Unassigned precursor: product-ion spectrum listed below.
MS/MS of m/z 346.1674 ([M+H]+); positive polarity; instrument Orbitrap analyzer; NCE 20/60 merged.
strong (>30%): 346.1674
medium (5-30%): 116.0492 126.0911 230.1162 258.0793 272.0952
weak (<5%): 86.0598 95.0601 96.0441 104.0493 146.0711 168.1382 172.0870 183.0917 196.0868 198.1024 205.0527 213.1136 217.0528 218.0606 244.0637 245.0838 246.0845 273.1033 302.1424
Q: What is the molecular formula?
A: C19H24ClN3O
Q: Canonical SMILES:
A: CCCCc1c(C)nc(-c2ccc(Cl)cc2)nc1N1CCOCC1
